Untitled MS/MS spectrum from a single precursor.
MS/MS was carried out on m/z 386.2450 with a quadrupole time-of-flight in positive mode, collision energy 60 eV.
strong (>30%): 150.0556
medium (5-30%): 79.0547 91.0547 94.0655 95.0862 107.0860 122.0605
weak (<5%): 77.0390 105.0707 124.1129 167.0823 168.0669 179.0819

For [M+H]+ the neutral molecule weighs 386.2450 - 1.0073 = 385.2377.
10 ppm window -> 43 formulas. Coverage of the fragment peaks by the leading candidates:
C19H32FN3O4 +0.1 ppm, 100%
C20H36NO4P -1.2 ppm, 97%
C15H31N9OS +1.3 ppm, 100%
C22H31N3O3 +3.1 ppm, 100%
C19H35N3O3S -5.7 ppm, 100%
Coverage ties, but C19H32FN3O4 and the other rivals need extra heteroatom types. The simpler C22H31N3O3 is right (+3.1 ppm; RDBE 9).
Fragment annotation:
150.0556 C8H8NO2+, loss of C14H24N2O
122.0605 C7H8NO+, loss of C15H24N2O2
107.0860 C8H11+, loss of C14H21N3O3
94.0655 C6H8N+, loss of C16H24N2O3
79.0547 C6H7+, loss of C16H25N3O3
Likely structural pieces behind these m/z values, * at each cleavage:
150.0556 *C(=O)c1coc(CC2CC2)n1
122.0605 *c1coc(CC2CC2)n1
The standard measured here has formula C22H31N3O3 and structure CC1CC(C(=O)NCC23CCCC2N(C(=O)c2coc(CC4CC4)n2)CC3)C1.
